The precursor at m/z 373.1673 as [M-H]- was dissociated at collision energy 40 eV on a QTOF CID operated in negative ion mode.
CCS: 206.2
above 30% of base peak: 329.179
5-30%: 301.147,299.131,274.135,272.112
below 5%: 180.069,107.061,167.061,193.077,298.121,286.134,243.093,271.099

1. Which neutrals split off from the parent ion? CO2 (carbon dioxide) to 329.179, C3H6O2 (C3H6O2 (methyl acetate or propionic acid)) to 299.131
2. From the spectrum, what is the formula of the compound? C22H22N4O2
3. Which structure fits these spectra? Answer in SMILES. CCN1CC(=Cc2cc3n(n2)CCC3)c2nc3ccccc3c(C(=O)O)c2C1
